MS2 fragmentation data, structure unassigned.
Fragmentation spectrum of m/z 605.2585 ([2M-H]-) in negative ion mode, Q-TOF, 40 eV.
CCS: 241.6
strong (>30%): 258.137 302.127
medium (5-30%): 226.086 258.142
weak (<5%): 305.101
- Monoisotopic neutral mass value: 303.1331
- Which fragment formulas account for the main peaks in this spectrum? 302.127 C14H16N5O3-, 258.137 C13H16N5O-
- Which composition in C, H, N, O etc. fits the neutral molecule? C14H17N5O3
- 2D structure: C(=O)(Nc1cnn(CC(=O)O)c1)c1ccn(C2CCCC2)n1
- Known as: 2-[4-(1-cyclopentyl-1H-pyrazole-3-amido)-1H-pyrazol-1-yl]acetic acid
